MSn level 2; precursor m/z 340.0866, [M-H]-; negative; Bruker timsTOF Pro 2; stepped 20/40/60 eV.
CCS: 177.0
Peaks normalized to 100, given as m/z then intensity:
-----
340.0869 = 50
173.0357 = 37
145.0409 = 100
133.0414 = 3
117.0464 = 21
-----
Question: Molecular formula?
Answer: C18H16ClN3O2
Question: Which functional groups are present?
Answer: amide, benzene ring, imidazole, aryl chloride
Question: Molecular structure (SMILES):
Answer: O=C(Cn1c(=O)[nH]c2ccccc21)N1CCc2ccc(Cl)cc2C1
